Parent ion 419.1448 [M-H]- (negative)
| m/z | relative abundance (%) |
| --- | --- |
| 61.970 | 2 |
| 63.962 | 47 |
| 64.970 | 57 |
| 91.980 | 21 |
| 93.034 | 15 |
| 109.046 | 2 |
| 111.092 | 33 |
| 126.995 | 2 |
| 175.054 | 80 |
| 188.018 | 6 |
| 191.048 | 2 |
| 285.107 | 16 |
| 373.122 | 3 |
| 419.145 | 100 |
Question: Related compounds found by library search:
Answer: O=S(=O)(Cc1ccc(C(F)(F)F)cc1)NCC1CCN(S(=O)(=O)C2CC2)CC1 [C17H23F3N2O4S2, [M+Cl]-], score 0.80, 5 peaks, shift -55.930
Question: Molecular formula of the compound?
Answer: C21H25FN2O4S
Question: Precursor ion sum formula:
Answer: C21H24FN2O4S-
Question: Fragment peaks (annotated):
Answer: 175.054 C6H11N2O2S-, 64.970 HO2S-, 63.962 O2S-
Question: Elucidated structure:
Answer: C(c1cccc(F)c1)S(=O)(=O)NCC1CCN(C(=O)COc2ccccc2)CC1
Question: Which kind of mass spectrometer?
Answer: Orbitrap ID-X
Question: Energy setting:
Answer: NCE 20/45/60 merged
